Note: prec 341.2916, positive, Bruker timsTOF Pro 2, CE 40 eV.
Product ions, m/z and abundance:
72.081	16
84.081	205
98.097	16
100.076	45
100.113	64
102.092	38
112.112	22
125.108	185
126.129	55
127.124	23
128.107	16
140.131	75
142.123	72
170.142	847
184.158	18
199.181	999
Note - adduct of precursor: [M+H]+
Molecular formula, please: C18H36N4O2
Inferred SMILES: C(C)(O)CN1CCN(C(C)C(=O)N2CCN(CC)CC2)CC1CC
